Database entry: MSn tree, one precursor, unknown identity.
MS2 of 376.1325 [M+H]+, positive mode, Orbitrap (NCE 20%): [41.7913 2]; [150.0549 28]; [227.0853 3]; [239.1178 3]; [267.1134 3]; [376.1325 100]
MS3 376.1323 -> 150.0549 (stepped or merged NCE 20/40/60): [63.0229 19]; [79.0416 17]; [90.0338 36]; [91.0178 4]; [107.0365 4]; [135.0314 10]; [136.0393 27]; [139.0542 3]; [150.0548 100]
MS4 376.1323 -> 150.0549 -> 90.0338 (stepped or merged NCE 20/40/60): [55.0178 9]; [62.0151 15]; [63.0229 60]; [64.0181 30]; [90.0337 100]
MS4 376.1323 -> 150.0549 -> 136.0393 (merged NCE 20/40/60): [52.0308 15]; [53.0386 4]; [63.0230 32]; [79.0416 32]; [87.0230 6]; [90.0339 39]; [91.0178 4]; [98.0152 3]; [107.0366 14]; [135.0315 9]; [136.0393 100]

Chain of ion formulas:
C18H22N3O4S+ -(C10H14N2O2S)-> C8H8NO2+ -(C2H4O2)-> C6H4N+
C18H22N3O4S+ -(C10H14N2O2S)-> C8H8NO2+ -(CH2)-> C7H6NO2+
{"formula": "C18H21N3O4S", "smiles": "CCNS(=O)(=O)c1ccc2c(c1)N(C(=O)Cc1ccc(OC)cn1)CC2", "name": "N-ethyl-1-[2-(5-methoxypyridin-2-yl)acetyl]-2,3-dihydro-1H-indole-6-sulfonamide"}
